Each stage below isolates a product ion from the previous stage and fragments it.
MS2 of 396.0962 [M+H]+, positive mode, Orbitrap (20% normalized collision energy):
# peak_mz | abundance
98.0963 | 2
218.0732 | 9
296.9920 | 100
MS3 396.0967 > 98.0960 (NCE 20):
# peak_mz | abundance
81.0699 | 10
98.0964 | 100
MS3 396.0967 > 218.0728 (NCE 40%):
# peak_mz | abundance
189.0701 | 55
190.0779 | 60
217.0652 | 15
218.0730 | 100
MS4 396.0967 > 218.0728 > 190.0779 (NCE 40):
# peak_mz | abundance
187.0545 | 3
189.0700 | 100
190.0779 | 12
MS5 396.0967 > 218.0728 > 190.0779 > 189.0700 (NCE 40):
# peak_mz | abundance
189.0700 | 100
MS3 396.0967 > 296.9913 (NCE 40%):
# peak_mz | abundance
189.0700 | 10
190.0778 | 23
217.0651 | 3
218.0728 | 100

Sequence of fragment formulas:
C22H23BrNO+ -(C16H11BrO)-> C6H12N+
C22H23BrNO+ -(C6H13BrN)-> C16H10O+ -(CO)-> C15H10+ -(H)-> C15H9+
C22H23BrNO+ -(C6H13N)-> C16H10BrO+
Question: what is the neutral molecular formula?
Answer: C22H22BrNO
Question: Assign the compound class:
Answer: Indanes / Indanones
Question: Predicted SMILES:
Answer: O=C1C(=Cc2ccccc2)C(NC2CCCCC2)c2cc(Br)ccc21
